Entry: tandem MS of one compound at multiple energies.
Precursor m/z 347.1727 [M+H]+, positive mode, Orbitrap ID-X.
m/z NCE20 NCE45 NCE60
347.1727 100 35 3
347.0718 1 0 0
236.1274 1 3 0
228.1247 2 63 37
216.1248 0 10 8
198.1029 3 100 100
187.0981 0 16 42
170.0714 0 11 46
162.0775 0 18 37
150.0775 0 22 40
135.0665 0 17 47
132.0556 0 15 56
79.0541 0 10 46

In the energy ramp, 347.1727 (C18H19N8+) starts as the base peak and 198.1029 (C12H12N3+) ends as it.
Label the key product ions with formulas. 228.1247 C12H14N5+, 216.1248 C11H14N5+, 198.1029 C12H12N3+, 187.0981 C10H11N4+, 170.0714 C10H8N3+, 162.0775 C7H8N5+, 150.0775 C6H8N5+, 135.0665 C6H7N4+. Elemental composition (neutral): C18H18N8. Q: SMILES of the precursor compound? Cc1nnc2c(N3CCC4CN(c5ccc(C#N)cn5)CC43)nccn12. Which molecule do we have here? 6-(1-{3-methyl-[1,2,4]triazolo[4,3-a]pyrazin-8-yl}-octahydropyrrolo[2,3-c]pyrrol-5-yl)pyridine-3-carbonitrile.
